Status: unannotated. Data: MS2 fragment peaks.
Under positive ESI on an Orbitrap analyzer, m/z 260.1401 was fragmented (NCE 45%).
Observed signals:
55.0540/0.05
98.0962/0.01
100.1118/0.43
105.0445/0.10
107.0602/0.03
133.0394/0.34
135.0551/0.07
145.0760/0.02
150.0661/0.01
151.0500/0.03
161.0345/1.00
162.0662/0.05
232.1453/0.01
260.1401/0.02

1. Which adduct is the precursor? [M+H]+
2. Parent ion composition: C14H18N3O2+
3. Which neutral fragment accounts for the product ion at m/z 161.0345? C6H13N
4. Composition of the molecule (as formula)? C14H17N3O2
5. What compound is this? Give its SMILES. c1(C(=O)N2CCCCCC2)ccnc2c1CC(=O)N2
